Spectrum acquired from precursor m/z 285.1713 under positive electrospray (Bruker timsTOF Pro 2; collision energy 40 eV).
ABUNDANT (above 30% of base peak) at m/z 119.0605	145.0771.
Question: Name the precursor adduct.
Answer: [M+H-CH3OH]+
Question: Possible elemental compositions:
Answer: C8H26FN8O2P (+0.6 ppm), C17H24N4O2 (+1.0 ppm), C10H24N10S (-1.2 ppm), C12H24F4N4O (+5.1 ppm), C15H23F3N4 (+8.7 ppm); 19 CHNOPSFCl formulas within 10 ppm
Question: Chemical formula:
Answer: C17H24N4O2
Question: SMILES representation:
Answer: COC(C)(CNC(=O)NCc1cn2cc(C)ccc2n1)C1CC1
